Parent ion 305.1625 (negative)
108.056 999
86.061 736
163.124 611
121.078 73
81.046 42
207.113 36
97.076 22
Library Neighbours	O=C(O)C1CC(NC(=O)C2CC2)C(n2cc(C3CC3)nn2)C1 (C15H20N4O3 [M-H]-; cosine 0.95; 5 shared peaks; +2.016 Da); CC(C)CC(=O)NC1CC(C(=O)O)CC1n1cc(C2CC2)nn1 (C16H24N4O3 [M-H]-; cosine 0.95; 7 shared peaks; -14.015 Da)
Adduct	[M-H]-
Candidate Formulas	C12H23FN4O4 (-1.8 ppm), C15H22N4O3 (+1.9 ppm), C13H27N2O4P (-3.5 ppm), C10H23ClN8O (+4.7 ppm), C15H22F4N2 (-7.0 ppm); 16 CHNOPSFCl formulas within 10 ppm
Formula	C15H22N4O3
Fragments	121.078 C7H9N2-, 108.056 C5H6N3-, 86.061 C4H8NO-
Smiles	O=C(NC1CC(C(=O)O)CC1n1cc(C2CC2)nn1)C(C)C
Instrument	Bruker timsTOF Pro 2
Collision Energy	40 eV
Ccs	175.4
